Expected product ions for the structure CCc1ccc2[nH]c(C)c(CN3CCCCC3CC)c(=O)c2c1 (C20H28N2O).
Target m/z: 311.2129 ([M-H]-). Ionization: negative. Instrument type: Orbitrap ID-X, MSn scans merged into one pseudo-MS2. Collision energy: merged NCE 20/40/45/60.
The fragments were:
over 30%: 199.100, 311.213, 200.108. 5 to 30%: 185.084, 198.092.
